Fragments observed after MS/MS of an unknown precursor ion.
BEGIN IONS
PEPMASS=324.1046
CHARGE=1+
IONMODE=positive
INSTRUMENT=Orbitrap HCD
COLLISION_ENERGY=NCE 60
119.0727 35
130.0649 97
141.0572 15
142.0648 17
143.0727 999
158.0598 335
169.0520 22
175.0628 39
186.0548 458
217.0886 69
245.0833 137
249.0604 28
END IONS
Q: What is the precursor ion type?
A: [M+H]+
Q: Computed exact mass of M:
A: 323.0980
Q: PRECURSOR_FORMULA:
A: C19H18NO2S+
Q: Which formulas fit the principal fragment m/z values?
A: 186.0548 C11H8NO2+; 158.0598 C10H8NO+; 143.0727 C10H9N+; 130.0649 C9H8N+
Q: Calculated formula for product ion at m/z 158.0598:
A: C10H8NO+
Q: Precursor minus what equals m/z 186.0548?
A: C8H10S
Q: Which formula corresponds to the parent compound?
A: C19H17NO2S
Q: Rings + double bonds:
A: 12
Q: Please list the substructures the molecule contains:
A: ester; thioether; benzene ring; pyridine
Q: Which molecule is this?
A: ethyl 2-[(phenylsulfanyl)methyl]-3-quinolinecarboxylate
Q: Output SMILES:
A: CCOC(=O)c1cc2ccccc2nc1CSc1ccccc1
